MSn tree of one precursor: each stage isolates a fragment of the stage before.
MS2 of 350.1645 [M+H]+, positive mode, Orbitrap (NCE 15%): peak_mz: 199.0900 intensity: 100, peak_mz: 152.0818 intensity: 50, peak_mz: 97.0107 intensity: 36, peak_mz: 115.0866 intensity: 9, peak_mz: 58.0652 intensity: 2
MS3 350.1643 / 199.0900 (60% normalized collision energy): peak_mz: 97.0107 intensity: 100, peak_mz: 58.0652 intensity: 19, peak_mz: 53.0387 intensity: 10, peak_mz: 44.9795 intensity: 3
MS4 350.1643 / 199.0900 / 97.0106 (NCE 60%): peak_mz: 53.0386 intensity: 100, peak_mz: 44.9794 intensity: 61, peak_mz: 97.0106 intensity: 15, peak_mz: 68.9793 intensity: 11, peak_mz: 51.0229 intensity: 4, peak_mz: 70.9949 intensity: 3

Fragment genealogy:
C16H24N5O2S+, minus C7H9N3O gives C9H15N2OS+, minus C4H10N2O gives C5H5S+
- Neutral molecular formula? C16H23N5O2S
- SMILES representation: CCCn1nccc1NC(=O)NC(CC)C(=O)NCc1cccs1
